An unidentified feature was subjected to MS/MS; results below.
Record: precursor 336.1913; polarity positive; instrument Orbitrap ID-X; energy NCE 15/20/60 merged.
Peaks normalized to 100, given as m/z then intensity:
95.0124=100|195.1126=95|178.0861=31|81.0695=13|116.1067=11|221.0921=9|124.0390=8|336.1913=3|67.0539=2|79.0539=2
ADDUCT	[M+H]+
FORMULA	C17H25N3O4
GROUPS	amide; alcohol; urea; piperidine; furan
SMILES	c1ccc(C(=O)N2CCC(NC(=O)NC3CCC(O)CC3)CC2)o1
NAME	1-[1-(furan-2-carbonyl)piperidin-4-yl]-3-[(1r,4r)-4-hydroxycyclohexyl]urea
